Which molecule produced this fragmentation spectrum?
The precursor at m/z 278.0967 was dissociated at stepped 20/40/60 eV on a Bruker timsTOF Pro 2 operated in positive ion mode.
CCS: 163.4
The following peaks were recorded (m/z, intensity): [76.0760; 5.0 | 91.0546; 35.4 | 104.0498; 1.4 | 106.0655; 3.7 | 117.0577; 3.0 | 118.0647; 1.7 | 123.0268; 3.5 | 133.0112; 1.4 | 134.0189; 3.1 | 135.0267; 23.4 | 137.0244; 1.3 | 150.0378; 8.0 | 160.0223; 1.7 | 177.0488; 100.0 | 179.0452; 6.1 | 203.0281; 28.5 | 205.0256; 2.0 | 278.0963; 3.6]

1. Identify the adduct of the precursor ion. [M+H]+
2. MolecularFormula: C13H15N3O2S
3. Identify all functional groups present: alcohol, urea, benzene ring, thiazole
4. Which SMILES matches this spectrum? CC(CO)NC(=O)Nc1ncc(-c2ccccc2)s1
